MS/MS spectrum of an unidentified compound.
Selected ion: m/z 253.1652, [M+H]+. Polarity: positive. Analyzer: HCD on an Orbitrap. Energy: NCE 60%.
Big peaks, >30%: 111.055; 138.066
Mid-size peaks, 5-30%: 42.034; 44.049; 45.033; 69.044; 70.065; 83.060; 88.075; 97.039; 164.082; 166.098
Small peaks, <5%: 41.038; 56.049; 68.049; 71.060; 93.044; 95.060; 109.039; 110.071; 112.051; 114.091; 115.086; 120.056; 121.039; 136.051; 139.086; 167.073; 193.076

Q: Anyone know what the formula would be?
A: C12H20N4O2
Q: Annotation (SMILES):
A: CCn1ccnc(N2CCN(CCO)CC2)c1=O
